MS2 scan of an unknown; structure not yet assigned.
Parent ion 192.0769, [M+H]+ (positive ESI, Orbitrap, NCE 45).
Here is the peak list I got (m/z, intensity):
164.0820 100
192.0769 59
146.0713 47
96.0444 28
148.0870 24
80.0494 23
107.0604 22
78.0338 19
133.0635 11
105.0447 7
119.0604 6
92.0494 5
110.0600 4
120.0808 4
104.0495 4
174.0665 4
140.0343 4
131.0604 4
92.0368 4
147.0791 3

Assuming [M+H]+, what neutral mass results? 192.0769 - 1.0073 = 191.0696 Da.
No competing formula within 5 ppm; C9H9N3O2 fits at +0.8 ppm with RDBE 7.
The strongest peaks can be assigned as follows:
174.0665 C9H8N3O+, loss of water (H2O)
164.0820 C8H10N3O+, loss of carbon monoxide (CO)
148.0870 C8H10N3+, loss of carbon dioxide (CO2)
147.0791 C8H9N3+, loss of CHO2
146.0713 C8H8N3+, loss of formic acid (or H2O + CO) (CH2O2)
133.0635 C7H7N3+, loss of C2H3O2
131.0604 C8H7N2+, loss of CH3NO2
Everything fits Cc1nn(C)c2ncc(C(=O)O)cc12, a C9H9N3O2 molecule.
